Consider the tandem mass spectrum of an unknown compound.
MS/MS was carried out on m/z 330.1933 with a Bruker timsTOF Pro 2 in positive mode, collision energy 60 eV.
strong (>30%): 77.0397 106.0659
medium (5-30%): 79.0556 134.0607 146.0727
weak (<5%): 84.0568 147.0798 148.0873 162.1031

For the [M+H]+ case the neutral comes to 330.1933 - 1.0073 = 329.1860 Da.
Of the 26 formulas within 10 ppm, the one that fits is C17H23N5O2 (+2.6 ppm, RDBE 9).
Interpreting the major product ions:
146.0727 C8H8N3+, loss of C9H16N2O2
134.0607 C8H8NO+, loss of C9H16N4O
106.0659 C7H8N+, loss of C10H16N4O2
79.0556 C6H7+, loss of C11H17N5O2
77.0397 C6H5+, loss of C11H19N5O2
Annotation: Cc1ccc(C(=O)NCC2CC(c3nncn3C)CC2O)c(C)n1, C17H23N5O2
Remember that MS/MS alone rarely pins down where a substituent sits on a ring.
